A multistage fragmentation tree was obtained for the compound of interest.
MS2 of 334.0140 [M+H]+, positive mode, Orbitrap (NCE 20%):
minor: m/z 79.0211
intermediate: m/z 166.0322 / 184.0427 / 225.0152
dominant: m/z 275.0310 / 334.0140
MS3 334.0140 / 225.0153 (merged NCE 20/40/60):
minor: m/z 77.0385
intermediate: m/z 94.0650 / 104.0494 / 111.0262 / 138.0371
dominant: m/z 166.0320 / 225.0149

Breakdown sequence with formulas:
C14H12N3OS3+, minus C5H3NS gives C9H9N2OS2+
Question: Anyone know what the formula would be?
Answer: C14H11N3OS3
Question: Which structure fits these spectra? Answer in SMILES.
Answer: Cc1sc2nc3n(c(=O)c2c1C)N=C(c1cccs1)CS3
